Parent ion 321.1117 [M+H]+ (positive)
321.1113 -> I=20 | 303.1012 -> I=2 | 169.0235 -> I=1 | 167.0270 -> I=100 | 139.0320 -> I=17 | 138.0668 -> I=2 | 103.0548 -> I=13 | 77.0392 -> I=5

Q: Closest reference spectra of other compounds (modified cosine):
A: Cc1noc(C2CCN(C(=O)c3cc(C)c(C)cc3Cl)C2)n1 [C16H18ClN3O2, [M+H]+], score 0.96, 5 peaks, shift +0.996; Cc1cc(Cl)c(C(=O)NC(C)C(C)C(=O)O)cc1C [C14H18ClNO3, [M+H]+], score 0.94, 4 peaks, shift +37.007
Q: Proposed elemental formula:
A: C15H17ClN4O2
Q: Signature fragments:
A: 77.0392 = phenyl
Q: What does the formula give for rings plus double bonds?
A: 9
Q: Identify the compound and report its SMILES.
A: Cc1cc(Cl)c(C(=O)NC2CCOC2c2ncn[nH]2)cc1C
Q: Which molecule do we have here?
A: 2-chloro-4,5-dimethyl-N-[(2R,3S)-2-(1H-1,2,4-triazol-5-yl)oxolan-3-yl]benzamide
Q: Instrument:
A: Bruker timsTOF Pro 2
Q: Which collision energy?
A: stepped 20/40/60 eV
Q: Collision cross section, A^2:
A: 172.2
